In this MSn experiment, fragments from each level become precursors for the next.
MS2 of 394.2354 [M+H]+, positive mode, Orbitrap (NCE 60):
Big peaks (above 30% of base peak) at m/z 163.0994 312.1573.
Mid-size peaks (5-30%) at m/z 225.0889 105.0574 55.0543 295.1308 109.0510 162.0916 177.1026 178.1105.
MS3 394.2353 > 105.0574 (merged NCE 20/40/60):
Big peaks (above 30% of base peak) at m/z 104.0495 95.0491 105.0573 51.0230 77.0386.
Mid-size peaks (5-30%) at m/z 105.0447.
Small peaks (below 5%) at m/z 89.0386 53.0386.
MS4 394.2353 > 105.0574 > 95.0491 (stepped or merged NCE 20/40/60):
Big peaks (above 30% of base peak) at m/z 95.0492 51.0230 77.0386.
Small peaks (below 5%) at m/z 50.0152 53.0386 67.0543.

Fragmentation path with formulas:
C21H28N7O+ -(C14H21N6O)-> C7H7N+
{"formula": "C21H27N7O", "smiles": "c1nc2nc(Nc3ccc(N4CCOCC4)cc3)nc(NC3CCCCC3)c2[nH]1", "name": "Reversine"}
